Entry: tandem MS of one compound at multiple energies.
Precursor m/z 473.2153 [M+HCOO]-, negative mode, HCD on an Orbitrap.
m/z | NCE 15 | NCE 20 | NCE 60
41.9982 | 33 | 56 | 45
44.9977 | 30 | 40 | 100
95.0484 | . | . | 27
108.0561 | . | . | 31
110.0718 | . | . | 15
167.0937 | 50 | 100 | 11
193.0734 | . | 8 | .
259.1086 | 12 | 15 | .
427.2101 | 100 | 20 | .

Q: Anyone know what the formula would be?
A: C21H28N6O4
Q: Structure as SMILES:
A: CNC(=O)Cn1nc(NC(=O)NC(C)c2ccc(OCC(=O)NC3CC3)cc2)cc1C
